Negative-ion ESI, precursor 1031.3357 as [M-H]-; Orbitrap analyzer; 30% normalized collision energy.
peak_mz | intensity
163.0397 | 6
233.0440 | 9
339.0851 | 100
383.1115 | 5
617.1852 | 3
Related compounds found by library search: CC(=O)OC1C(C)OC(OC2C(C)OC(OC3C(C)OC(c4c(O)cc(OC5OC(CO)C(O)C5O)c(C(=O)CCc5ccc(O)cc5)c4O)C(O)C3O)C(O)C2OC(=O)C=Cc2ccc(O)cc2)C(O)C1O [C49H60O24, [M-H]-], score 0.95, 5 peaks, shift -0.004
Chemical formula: C49H60O24
Characteristic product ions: 163.0397 = coumarate
Molecule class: Flavonoids / Flavonoid glycosides
Please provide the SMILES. Oc1ccc(C=CC(=O)OC2C(Oc3cc(O)c(C4OCC(O)C(O)C4OC4OC(C)C(O)C(O)C4O)c(O)c3C(=O)CCc3ccc(O)cc3)OC(C)C(OC3OC(C)C(O)C(O)C3OC(C)=O)C2O)cc1
